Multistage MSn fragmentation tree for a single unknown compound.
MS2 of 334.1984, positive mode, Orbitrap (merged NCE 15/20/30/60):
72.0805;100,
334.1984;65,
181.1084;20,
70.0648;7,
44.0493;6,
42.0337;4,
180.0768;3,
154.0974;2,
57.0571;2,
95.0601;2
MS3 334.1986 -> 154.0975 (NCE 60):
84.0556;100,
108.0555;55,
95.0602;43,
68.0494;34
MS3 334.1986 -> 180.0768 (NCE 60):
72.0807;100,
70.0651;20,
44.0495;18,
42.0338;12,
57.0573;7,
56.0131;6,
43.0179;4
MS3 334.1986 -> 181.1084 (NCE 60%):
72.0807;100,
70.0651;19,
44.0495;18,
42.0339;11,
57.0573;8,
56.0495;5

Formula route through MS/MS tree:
C15H24N7O2+ -(C8H12N4O)-> C7H12N3O+
C15H24N7O2+ -(C7H14N4)-> C8H10N3O2+
C15H24N7O2+ -(C7H11N3O)-> C8H13N4O+
1. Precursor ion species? [M+H]+
2. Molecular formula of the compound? C15H23N7O2
3. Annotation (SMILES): Cc1nc(C2CCN(C(=O)Nc3cnn(CCN(C)C)c3)C2)no1
4. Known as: N-{1-[2-(dimethylamino)ethyl]-1H-pyrazol-4-yl}-3-(5-methyl-1,2,4-oxadiazol-3-yl)pyrrolidine-1-carboxamide
